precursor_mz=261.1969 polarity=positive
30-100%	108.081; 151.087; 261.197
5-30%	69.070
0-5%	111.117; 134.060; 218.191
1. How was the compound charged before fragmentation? [M+H]+
2. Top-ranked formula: C16H24N2O
3. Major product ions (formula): 218.191 C15H24N+; 151.087 C8H11N2O+; 108.081 C7H10N+; 69.070 C5H9+
4. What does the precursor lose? CHNO (isocyanic acid) to 218.191
5. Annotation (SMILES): c1(NCCCC2CCCC2)cc(C(N)=O)ccc1C
6. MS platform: Bruker timsTOF Pro 2
7. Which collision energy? 20 eV
8. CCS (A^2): 173.1
